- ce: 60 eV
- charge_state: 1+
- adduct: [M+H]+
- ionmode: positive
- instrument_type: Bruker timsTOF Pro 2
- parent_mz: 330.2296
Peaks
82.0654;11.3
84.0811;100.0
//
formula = C18H27N5O
smiles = CN1CCCC1C(=O)N1CCN(c2ncc3c(n2)CCCC3)CC1
